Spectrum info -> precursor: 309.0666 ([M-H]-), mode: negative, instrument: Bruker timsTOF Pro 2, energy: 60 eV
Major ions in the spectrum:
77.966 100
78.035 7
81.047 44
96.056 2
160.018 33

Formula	C12H14N4O4S
Smiles	Cn1nccc1S(=O)(=O)NC(Cc1ccncc1)C(=O)O
